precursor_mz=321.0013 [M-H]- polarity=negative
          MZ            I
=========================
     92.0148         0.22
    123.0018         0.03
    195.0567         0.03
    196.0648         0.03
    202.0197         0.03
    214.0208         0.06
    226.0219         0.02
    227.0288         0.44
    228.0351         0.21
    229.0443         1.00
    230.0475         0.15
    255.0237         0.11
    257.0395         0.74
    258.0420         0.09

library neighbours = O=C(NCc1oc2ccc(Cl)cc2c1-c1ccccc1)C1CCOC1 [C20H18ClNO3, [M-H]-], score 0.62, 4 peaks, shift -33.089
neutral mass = 322.0082
formula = C13H10N2O4S2
smiles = O=c1[nH]c(-c2ccco2)nc2sc3c(c12)CCS(=O)(=O)C3
instrument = Bruker timsTOF Pro 2
collision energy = 40 eV
ccs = 169.5
